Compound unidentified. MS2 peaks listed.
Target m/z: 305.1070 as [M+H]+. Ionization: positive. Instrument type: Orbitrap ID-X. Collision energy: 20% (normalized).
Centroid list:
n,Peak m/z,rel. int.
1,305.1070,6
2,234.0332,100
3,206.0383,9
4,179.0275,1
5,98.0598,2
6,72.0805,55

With [M+H]+ as the ion type, we get M = 305.1070 - 1.0073 = 304.0997.
26 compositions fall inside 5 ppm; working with C14H16N4O2S (+1.1 ppm; RDBE 9).
Product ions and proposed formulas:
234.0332 C10H8N3O2S+, loss of pyrrolidine (C4H9N)
206.0383 C9H8N3OS+, loss of C5H9NO
72.0805 C4H10N+, loss of C10H7N3O2S
This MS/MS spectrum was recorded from Cc1ccc(C(c2sc3ncnn3c2O)N2CCCC2)o1, which has the formula C14H16N4O2S.
